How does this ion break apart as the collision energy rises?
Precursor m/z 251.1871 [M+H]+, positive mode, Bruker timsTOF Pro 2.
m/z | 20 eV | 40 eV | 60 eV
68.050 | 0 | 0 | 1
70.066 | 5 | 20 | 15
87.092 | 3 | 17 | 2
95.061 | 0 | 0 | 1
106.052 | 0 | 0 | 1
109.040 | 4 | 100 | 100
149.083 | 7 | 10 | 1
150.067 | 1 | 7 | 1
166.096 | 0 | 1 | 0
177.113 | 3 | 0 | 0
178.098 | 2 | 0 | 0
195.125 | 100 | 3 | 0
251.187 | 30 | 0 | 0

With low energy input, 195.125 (C9H15N4O+) is the prominent product ion; with high energy input, 109.040 (C5H5N2O+) is.
{"formula": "C13H22N4O", "smiles": "Cc1cc(C(=O)N2CCC(N)C2)nn1C(C)(C)C"}
